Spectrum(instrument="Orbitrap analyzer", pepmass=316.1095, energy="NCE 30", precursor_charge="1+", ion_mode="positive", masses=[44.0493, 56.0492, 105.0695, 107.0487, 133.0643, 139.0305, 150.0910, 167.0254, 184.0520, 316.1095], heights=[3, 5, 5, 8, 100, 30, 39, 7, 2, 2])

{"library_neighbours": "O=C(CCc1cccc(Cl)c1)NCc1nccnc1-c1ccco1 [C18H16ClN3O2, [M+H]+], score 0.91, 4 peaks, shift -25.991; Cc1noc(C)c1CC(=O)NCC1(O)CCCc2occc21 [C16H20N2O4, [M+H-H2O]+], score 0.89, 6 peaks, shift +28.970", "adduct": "[M+H]+", "neutral_mass": "315.1026", "formula": "C18H18ClNO2", "smiles": "O=C(CCc1cccc(Cl)c1)NCC1COc2ccccc21"}
